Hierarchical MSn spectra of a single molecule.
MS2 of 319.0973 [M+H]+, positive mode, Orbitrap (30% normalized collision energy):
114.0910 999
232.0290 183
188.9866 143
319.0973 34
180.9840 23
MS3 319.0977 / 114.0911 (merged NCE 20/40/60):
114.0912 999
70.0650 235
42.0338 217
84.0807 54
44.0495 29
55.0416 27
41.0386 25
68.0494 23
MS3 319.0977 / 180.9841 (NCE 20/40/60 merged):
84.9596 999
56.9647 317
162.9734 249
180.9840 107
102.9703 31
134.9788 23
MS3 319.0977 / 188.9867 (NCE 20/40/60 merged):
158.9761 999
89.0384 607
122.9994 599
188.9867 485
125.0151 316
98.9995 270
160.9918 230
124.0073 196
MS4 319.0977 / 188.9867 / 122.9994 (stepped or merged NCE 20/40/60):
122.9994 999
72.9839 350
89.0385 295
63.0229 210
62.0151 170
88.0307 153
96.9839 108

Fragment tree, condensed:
C14H21Cl2N2O2+, minus C8H9Cl2NO gives C6H12NO+
C14H21Cl2N2O2+, minus C6H14N2O gives C8H7Cl2O+, minus CH3ClO gives C7H4Cl+
formula: C14H20Cl2N2O2
smiles: COc1c(Cl)cc(Cl)cc1CNCCN1CCOCC1
